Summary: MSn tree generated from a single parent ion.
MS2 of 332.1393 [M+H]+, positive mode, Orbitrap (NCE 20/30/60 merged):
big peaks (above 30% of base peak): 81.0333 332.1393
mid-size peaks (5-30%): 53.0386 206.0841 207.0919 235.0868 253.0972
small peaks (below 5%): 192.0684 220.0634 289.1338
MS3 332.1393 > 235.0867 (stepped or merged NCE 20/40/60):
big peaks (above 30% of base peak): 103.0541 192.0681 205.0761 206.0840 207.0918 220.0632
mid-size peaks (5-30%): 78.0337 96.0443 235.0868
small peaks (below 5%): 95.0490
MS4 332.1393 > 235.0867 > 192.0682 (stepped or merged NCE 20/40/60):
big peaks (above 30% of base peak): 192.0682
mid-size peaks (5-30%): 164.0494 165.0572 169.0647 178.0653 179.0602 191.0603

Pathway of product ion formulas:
C20H18N3O2+ -(C5H7NO)-> C15H11N2O+ -(C2H3O)-> C13H8N2+
Which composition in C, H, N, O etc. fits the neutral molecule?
C20H17N3O2
Molecule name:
N-[(FURAN-2-YL)METHYL]-3-(4-METHYLPHENYL)IMIDAZO[1,2-A]PYRIDINE-2-CARBOXAMIDE
Any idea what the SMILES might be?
Cc1ccc(-c2c(C(=O)NCc3ccco3)nc3ccccn23)cc1
